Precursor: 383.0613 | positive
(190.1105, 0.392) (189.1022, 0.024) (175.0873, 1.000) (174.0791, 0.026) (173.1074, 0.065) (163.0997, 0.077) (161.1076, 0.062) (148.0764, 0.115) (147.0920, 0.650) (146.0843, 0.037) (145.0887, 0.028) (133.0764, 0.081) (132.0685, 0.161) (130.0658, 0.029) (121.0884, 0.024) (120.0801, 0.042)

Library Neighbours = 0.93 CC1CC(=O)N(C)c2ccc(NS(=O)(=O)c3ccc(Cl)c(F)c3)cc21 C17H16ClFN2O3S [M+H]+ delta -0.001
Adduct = [M+H]+
Formula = C17H16ClFN2O3S
Smiles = c1(Cl)ccc(F)cc1S(=O)(=O)Nc1ccc2c(c1)C(C)CC(=O)N2C
Name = 2-chloro-N-(1,4-dimethyl-2-oxo-1,2,3,4-tetrahydroquinolin-6-yl)-5-fluorobenzene-1-sulfonamide
Instrument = Bruker timsTOF Pro 2
Collision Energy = 60 eV
Ccs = 187.2
